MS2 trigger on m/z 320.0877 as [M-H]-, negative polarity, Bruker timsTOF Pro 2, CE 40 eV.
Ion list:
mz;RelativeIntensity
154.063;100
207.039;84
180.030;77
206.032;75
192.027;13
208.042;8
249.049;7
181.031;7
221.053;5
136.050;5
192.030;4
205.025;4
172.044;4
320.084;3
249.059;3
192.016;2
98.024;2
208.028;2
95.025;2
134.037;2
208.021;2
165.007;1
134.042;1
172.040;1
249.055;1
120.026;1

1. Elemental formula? C15H16FN3O2S
2. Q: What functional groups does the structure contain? amide, alcohol, secondary amine, benzene ring, pyrrolidine, thiazole, aryl fluoride
3. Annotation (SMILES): C1NC(C(=O)Nc2nc(-c3ccc(F)cc3)c(C)s2)CC1O
4. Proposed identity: N-[4-(4-fluorophenyl)-5-methyl-1,3-thiazol-2-yl]-4-hydroxypyrrolidine-2-carboxamide
